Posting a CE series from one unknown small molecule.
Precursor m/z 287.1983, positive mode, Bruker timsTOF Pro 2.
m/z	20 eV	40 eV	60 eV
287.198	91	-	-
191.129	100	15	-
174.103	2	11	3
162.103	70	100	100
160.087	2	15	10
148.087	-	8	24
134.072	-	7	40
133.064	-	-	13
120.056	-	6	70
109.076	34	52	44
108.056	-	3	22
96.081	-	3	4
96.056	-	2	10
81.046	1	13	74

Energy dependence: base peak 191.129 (C10H15N4+) at low CE -> 162.103 (C9H12N3+) at high CE.
{"adduct": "[M+H]+", "formula": "C15H22N6", "smiles": "C(NCc1nccn1CC)C1CCCN1c1cccnn1"}
